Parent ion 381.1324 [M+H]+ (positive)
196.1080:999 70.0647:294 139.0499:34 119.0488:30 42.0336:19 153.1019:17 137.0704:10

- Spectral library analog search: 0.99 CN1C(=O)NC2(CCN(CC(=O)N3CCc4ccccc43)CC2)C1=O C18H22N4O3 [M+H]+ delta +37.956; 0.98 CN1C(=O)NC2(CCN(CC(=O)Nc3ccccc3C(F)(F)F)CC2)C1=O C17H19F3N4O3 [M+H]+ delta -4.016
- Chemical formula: C17H21ClN4O4
- Top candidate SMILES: COc1ccc(Cl)cc1NC(=O)CN1CCC2(CC1)NC(=O)N(C)C2=O
- Instrument: Orbitrap ID-X
- Which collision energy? NCE 60
